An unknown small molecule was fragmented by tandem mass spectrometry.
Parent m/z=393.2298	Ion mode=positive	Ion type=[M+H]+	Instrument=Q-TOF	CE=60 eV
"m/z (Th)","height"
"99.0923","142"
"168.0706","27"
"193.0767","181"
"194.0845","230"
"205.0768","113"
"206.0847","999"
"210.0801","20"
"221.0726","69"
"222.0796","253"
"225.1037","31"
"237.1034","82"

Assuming [M+H]+, what neutral mass results? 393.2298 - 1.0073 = 392.2225 Da.
How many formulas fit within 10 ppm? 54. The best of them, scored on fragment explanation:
C23H28N4O2 +3.3 ppm, 99%
C15H29F5N4O2 +3.7 ppm, 79%
C20H29F5N2 -6.5 ppm, 79%
C28H28N2 -6.9 ppm, 78%
Peak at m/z 221.0726: consistent with C14H9N2O+ from C23H28N4O2, impossible for C20H29F5N2.
Top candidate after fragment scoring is C23H28N4O2 at +3.3 ppm with RDBE 12.
Assigned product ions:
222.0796 C14H10N2O+, loss of C9H19N2O
206.0847 C14H10N2+, loss of C9H19N2O2
194.0845 C13H10N2+, loss of C10H19N2O2
193.0767 C13H9N2+, loss of C10H20N2O2
99.0923 C5H11N2+, loss of C18H18N2O2
Structural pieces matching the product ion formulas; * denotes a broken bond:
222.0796 *c1nc2ccccc2n1-c1ccc(OC)cc1
206.0847 *Cc1nc2ccccc2n1-c1ccc(*)cc1
194.0845 *c1ccc(-n2c(*)nc3ccccc32)cc1
193.0767 *c1ccc(-n2c(*)nc3ccccc32)cc1
It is 1-(4-{[1-(4-methoxyphenyl)-1H-1,3-benzodiazol-2-yl]methyl}piperazin-1-yl)-2-methylpropan-1-one, C23H28N4O2; SMILES string COc1ccc(-n2c(CN3CCN(C(=O)C(C)C)CC3)nc3ccccc32)cc1.
